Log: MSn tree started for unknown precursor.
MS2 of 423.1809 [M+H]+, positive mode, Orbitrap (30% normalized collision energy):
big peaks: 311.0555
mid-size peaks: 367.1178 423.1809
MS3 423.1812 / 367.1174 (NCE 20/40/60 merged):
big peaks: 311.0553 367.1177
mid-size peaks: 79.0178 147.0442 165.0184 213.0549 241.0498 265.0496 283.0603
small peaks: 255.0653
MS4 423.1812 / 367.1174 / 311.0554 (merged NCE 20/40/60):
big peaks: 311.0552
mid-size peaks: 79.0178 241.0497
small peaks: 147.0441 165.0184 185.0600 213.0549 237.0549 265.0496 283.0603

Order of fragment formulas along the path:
C25H27O6+, minus C4H8 gives C21H19O6+, minus C4H8 gives C17H11O6+
formula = C25H26O6
class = Flavones
np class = Shikimates and Phenylpropanoids / Flavonoids / Flavones
smiles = CC(C)=CCc1c(-c2ccc(O)cc2O)oc2c(CC=C(C)C)c(O)cc(O)c2c1=O
name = Mulberrin
